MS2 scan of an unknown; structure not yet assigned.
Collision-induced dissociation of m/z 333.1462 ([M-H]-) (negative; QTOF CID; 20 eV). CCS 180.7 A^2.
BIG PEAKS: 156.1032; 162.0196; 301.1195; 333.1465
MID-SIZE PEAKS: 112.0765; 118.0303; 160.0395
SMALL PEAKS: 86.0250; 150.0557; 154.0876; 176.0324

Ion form [M-H]-; neutral M computed as 333.1462 + 1.0073 = 334.1535.
Accurate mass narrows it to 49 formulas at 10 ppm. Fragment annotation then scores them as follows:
C17H22N2O5 +1.8 ppm, 99%
C15H24F2N2O2S +2.5 ppm, 96%
C8H21F3N8OS +7.1 ppm, 93%
Top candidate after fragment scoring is C17H22N2O5 at +1.8 ppm with RDBE 8.
Key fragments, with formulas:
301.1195 C16H17N2O4-, loss of methanol (CH4O)
162.0196 C8H4NO3-, loss of C9H17NO2
160.0395 C9H6NO2-, loss of C8H15NO3
156.1032 C8H14NO2-, loss of C9H7NO3
118.0303 C7H4NO-, loss of C10H17NO4
112.0765 C6H10NO-, loss of C11H11NO4
Final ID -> COC(=O)Nc1cccc(C(=O)OCCN2CCCCCC2=O)c1 | C17H22N2O5
